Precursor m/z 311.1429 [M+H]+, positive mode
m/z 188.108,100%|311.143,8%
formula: C15H22N2O3S
fragments: 188.108 C12H14NO+
smiles: CS(=O)(=O)CCNC(=O)N1CCCC1Cc1ccccc1
instrument: Bruker timsTOF Pro 2
collision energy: 20 eV
ccs: 165.1
